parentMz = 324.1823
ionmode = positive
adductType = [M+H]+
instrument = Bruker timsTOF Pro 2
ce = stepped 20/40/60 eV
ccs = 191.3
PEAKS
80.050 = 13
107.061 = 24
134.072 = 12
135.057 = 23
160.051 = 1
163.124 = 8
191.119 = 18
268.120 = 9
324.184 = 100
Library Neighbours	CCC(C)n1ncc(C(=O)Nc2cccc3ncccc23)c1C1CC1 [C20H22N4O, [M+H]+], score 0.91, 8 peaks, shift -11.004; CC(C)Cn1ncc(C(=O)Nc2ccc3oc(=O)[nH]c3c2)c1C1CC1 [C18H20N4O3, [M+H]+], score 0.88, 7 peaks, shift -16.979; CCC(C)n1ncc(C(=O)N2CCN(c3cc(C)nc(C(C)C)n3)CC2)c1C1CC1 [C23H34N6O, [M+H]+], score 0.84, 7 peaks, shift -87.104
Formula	C18H21N5O
Precursor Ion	C18H22N5O+
Fragments	268.120 C14H14N5O+; 191.119 C11H15N2O+; 135.057 C7H7N2O+; 134.072 C7H8N3+; 107.061 C6H7N2+
Smiles	CC(C)Cn1ncc(C(=O)Nc2cccc3cn[nH]c23)c1C1CC1
